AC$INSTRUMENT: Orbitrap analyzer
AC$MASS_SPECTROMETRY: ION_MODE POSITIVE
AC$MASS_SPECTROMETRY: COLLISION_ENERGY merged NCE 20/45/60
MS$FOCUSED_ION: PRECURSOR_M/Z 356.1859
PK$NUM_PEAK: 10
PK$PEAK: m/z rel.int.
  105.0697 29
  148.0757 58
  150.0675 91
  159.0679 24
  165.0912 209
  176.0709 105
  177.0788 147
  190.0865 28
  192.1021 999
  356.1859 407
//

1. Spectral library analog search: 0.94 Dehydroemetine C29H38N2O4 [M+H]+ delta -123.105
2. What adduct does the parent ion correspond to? [M+H]+
3. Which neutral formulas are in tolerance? C21H25NO4 (+0.7 ppm), C16H28F3NO2S (-1.9 ppm), C15H26N5O3P (+3.7 ppm); 21 CHNOPSFCl formulas within 5 ppm
4. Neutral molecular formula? C21H25NO4
5. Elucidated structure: COc1cc2c(cc1OC)C1Cc3ccc(OC)c(OC)c3CN1CC2
6. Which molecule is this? Rotundine
